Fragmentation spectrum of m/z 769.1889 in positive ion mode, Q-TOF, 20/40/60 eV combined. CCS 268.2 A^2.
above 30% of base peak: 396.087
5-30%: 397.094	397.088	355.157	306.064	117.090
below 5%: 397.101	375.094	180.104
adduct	[2M+Na]+
formula	C19H19NO5S
smiles	O=C(O)C1CCCN1C(=O)c1ccc(S(=O)(=O)Cc2ccccc2)cc1
